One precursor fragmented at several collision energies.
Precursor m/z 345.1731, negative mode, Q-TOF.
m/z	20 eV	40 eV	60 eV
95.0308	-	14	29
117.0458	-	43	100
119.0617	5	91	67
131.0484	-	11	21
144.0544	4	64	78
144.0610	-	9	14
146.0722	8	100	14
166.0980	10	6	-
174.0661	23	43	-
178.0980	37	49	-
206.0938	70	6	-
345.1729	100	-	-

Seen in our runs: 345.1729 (C18H22FN4O2-) tops the low-energy scan, 117.0458 (C7H5N2-) tops the high-energy scan.
{"adduct": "[M-H]-", "fragments": "206.0938 C10H12N3O2-, 166.0980 C8H12N3O-, 131.0484 C9H7O-, 119.0617 C7H7N2-, 117.0458 C7H5N2-, 95.0308 C6H4F-", "formula": "C18H23FN4O2", "name": "N-[(2-fluorophenyl)methyl]-2-[(4R)-2-(1H-imidazol-2-yl)-4-methoxypyrrolidin-1-yl]-N-methylacetamide", "smiles": "COC1CC(c2ncc[nH]2)N(CC(=O)N(C)Cc2ccccc2F)C1"}
